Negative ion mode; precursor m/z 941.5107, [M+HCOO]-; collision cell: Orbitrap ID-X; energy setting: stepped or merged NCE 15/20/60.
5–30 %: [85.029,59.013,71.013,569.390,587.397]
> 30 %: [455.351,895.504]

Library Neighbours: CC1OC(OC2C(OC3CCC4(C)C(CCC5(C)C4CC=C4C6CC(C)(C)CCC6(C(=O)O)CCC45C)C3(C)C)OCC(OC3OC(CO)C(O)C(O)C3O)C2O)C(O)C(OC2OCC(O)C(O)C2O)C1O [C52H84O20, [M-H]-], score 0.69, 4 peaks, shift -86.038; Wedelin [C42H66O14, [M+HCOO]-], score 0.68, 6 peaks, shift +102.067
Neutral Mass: 896.5133
Formula: C47H76O16
Fragments: 895.504 C47H75O16-, 455.351 C30H47O3-, 85.029 C4H5O2-
Diagnostic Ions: 59.013 = acetate or sugar cross-ring ion
Class: Prenol lipids / Triterpenoids
Groups: carboxylic acid; alcohol; glycoside
Name: Hederacolchiside A1
Smiles: CC1OC(OC2C(OC3CCC4(C)C(CCC5(C)C4CC=C4C6CC(C)(C)CCC6(C(=O)O)CCC45C)C3(C)C)OCC(OC3OC(CO)C(O)C(O)C3O)C2O)C(O)C(O)C1O
